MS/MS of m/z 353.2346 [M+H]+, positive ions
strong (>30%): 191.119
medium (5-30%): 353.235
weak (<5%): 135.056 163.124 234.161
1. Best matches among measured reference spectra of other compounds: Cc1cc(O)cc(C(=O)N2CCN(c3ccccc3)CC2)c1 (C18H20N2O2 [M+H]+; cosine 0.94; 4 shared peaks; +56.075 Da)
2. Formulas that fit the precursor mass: C19H33N2O2P (-1.8 ppm), C21H28N4O (+2.9 ppm), C20H32O5 (+6.7 ppm), C18H38ClO2P (-7.0 ppm), C18H34F2O2S (+7.3 ppm); 26 CHNOPSFCl formulas within 10 ppm
3. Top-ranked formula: C21H28N4O
4. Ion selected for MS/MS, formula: C21H29N4O+
5. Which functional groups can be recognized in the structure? amide; aniline nitrogen; benzene ring; pyrazole
6. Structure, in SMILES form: CN1CCN(C(=O)c2cnn(CC(C)C)c2C2CC2)Cc2ccccc21
7. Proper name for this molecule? 4-[5-cyclopropyl-1-(2-methylpropyl)-1H-pyrazole-4-carbonyl]-1-methyl-2,3,4,5-tetrahydro-1H-1,4-benzodiazepine
8. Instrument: Bruker timsTOF Pro 2
9. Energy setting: 20 eV
10. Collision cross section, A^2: 186.5
